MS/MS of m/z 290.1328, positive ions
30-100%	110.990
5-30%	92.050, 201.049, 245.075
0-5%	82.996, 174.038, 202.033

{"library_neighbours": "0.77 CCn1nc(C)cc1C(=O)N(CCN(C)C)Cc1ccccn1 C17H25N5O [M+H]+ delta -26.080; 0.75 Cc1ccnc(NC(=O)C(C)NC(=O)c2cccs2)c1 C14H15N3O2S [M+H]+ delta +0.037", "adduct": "[M+H]+", "formula": "C15H19N3OS", "precursor_ion": "C15H20N3OS+", "fragments": "245.075 C13H13N2OS+; 201.049 C11H9N2S+; 110.990 C5H3OS+; 92.050 C6H6N+; 82.996 C4H3S+", "name": "N-[2-(dimethylamino)ethyl]-N-[(pyridin-2-yl)methyl]thiophene-3-carboxamide", "smiles": "CN(C)CCN(Cc1ccccn1)C(=O)c1ccsc1", "instrument": "Bruker timsTOF Pro 2", "collision_energy": "40 eV", "ccs": "163.7"}
